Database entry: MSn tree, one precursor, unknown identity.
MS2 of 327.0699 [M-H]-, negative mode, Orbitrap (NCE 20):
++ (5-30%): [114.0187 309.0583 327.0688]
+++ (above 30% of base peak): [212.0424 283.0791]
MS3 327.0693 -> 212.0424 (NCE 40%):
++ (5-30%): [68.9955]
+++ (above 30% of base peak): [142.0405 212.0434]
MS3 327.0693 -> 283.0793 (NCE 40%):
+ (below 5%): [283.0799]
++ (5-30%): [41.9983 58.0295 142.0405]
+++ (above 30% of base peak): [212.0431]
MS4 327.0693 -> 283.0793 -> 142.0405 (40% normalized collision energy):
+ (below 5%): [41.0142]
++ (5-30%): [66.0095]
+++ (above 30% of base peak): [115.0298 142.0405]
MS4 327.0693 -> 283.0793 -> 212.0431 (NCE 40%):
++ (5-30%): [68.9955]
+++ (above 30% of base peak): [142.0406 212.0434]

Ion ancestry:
C13H10F3N4O3- -(C4H5NO3)-> C9H5F3N3-
C13H10F3N4O3- -(CO2)-> C12H10F3N4O- -(C4H6F3NO)-> C8H4N3-
C13H10F3N4O3- -(CO2)-> C12H10F3N4O- -(C3H5NO)-> C9H5F3N3-
What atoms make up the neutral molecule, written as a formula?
C13H11F3N4O3
Putative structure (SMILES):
NC(=O)CC(Nc1nc(C(F)(F)F)nc2ccccc12)C(=O)O
